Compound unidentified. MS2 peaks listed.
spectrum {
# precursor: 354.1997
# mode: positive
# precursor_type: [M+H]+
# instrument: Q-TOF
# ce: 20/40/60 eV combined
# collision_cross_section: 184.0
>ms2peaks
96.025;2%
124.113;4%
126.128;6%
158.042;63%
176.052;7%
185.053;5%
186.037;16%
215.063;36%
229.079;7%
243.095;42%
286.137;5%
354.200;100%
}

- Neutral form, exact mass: 353.1915
- Any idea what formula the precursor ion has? C18H26F2N3O2+
- Loss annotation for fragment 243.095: C7H13N
- Write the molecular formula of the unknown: C18H25F2N3O2
- how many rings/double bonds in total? 7
- Predicted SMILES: O=C(c1cc(OCC(F)F)ccn1)N1CCCN(C2CCCC2)CC1
- Compound: 1-cyclopentyl-4-[4-(2,2-difluoroethoxy)pyridine-2-carbonyl]-1,4-diazepane
